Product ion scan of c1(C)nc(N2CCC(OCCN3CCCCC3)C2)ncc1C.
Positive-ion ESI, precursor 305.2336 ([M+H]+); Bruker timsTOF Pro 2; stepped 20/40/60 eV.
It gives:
strong (>30%): 112.1127 [C7H14N+] 176.1189 [C10H14N3+] 305.2345 [C17H29N4O+]
medium (5-30%): 107.0611 [C6H7N2+] 161.0952 174.1030 [C10H12N3+]
weak (<5%): 84.0815 [C5H10N+] 136.0876 [C7H10N3+] 160.0883 [C9H10N3+] 192.1135 [C10H14N3O+] 220.1460 [C12H18N3O+]
